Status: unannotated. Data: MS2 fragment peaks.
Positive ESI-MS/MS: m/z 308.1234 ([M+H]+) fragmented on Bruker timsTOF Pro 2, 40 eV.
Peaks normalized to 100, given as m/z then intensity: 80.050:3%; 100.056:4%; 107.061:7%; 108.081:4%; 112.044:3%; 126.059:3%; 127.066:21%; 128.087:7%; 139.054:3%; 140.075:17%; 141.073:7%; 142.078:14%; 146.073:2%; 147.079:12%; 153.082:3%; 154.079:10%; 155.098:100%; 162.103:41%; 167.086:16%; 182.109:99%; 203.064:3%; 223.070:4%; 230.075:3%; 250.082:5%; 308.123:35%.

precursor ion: C15H19FN3OS+
fragments: 182.109 C9H13FN3+; 162.103 C9H12N3+; 154.079 C7H9FN3+; 142.078 C6H9FN3+; 127.066 C6H8FN2+
formula: C15H18FN3OS
groups: aniline nitrogen, morpholine, thiophene, pyrimidine, aryl fluoride
name: 4-(6-ethyl-5-fluoropyrimidin-4-yl)-2-methyl-6-(thiophen-3-yl)morpholine
smiles: CCc1ncnc(N2CC(C)OC(c3ccsc3)C2)c1F
